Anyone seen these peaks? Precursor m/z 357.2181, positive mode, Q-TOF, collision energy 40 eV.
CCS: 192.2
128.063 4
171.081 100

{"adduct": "[M+H]+", "formula": "C21H28N2O3", "fragments": "171.081 C12H11O+; 128.063 C10H8+", "name": "2-{3-hydroxy-1-[(6-methoxynaphthalen-2-yl)methyl]piperidin-3-yl}-N,N-dimethylacetamide", "smiles": "COc1ccc2cc(CN3CCCC(O)(CC(=O)N(C)C)C3)ccc2c1"}
